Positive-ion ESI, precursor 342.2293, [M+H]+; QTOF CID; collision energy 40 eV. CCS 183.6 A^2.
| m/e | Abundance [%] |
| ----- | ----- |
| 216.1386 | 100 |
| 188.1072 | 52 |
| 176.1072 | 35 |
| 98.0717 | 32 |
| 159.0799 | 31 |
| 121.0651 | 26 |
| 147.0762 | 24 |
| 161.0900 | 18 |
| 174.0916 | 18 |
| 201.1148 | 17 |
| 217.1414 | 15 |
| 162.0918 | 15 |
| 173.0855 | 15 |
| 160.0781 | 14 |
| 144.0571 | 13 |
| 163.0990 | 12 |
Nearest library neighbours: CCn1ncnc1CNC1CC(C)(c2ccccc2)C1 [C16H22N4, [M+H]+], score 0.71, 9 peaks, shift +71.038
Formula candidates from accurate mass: C11H29ClFN9 (+0.5 ppm), C19H27N5O (+1.4 ppm), C17H32N3O2P (-3.5 ppm), C14H33FN3O3P (-6.8 ppm), C15H33ClFN3O2 (-7.4 ppm); 19 CHNOPSFCl formulas within 10 ppm
Candidate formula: C19H27N5O
Fragment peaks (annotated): 216.1386 C14H18NO+, 201.1148 C11H13N4+, 188.1072 C12H14NO+, 176.1072 C11H14NO+, 174.0916 C11H12NO+, 159.0799 C11H11O+, 121.0651 C8H9O+, 98.0717 C4H8N3+
Annotated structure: CCn1ncnc1CNC1CCN(C2CC2)C1c1cccc(OC)c1
